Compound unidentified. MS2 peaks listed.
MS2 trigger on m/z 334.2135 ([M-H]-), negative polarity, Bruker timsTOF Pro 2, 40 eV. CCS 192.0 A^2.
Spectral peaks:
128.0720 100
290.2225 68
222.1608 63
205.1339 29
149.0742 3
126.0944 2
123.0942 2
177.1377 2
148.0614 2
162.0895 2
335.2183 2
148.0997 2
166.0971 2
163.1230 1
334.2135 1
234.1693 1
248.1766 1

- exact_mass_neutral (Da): 335.2209
- Elemental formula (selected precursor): C18H28N3O3-
- Parent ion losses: CO2 (carbon dioxide) to 290.2225
- Molecular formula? C18H29N3O3
- Functional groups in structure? carboxylic acid; amide; piperidine; pyrazole
- Write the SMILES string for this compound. Cc1nn(CC(C)C)c(C)c1CCC(=O)N1CCCC(C(=O)O)C1
